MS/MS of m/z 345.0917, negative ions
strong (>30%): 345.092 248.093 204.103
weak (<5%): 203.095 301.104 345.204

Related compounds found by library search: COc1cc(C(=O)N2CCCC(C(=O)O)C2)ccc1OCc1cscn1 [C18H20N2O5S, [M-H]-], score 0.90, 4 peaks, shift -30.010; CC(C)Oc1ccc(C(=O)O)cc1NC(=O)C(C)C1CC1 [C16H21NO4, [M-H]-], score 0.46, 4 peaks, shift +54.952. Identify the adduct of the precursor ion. [M-H]-. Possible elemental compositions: C17H18N2O4S (+0.7 ppm), C20H14F4O (+2.6 ppm), C13H18N2O9 (-6.5 ppm), C13H14N8O2S (+8.5 ppm), C12H16F2N6O2S (-9.8 ppm); 92 CHNOPSFCl formulas within 10 ppm. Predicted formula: C17H18N2O4S. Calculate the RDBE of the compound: 10. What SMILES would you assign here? CC1(C(=O)O)CCN(C(=O)c2cccc(OCc3cscn3)c2)C1. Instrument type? Bruker timsTOF Pro 2. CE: 20 eV. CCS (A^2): 178.6.
